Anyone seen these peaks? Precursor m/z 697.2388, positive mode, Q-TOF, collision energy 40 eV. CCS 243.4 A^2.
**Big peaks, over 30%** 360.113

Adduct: [2M+Na]+
Formula: C16H17F2N3O3
Rdbe: 9
